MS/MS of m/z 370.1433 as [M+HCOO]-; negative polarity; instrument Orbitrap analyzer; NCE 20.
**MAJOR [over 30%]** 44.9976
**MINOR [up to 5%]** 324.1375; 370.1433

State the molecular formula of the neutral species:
C15H23N3O3S
Parent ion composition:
C16H24N3O5S-
Putative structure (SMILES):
c1ccccc1CNC(=O)NCC1CCN(S(C)(=O)=O)CC1
